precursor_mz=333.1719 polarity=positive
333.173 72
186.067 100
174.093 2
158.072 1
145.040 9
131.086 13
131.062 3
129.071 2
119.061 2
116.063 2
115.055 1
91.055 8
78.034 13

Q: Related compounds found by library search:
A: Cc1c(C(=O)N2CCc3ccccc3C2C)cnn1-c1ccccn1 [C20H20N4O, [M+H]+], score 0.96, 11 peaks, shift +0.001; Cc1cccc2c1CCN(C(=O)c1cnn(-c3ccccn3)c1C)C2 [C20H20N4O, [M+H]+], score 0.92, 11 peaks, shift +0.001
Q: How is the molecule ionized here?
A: [M+H]+
Q: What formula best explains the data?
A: C20H20N4O
Q: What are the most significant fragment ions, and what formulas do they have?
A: 186.067 C10H8N3O+; 131.086 C10H11+; 78.034 C5H4N+
Q: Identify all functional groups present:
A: amide, benzene ring, pyridine, pyrazole
Q: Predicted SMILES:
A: O=C(c1cnn(-c2ccccn2)c1C)N1Cc2ccccc2CC1C
Q: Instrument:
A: Bruker timsTOF Pro 2
Q: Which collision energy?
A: stepped 20/40/60 eV
Q: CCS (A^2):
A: 181.9
